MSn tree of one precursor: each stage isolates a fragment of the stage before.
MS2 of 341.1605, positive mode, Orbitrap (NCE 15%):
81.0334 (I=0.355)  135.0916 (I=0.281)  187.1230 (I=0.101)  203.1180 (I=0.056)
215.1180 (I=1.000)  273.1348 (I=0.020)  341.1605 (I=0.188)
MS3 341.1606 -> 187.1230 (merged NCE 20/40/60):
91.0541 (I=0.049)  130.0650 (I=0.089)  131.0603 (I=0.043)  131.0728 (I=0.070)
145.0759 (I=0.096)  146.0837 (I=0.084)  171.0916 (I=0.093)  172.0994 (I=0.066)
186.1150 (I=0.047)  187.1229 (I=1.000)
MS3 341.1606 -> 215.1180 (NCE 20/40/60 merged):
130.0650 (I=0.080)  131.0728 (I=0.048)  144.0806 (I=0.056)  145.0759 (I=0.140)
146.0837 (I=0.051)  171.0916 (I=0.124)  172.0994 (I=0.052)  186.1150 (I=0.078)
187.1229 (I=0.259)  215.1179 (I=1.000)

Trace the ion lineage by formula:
C18H21N4O3+ -(C5H6N2O2)-> C13H15N2O+
1. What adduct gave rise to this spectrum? [M+H]+
2. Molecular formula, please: C18H20N4O3
3. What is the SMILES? N(Cc1cc(C2CC2)n(C)n1)(Cc1ccco1)C(=O)c1cc(C)on1
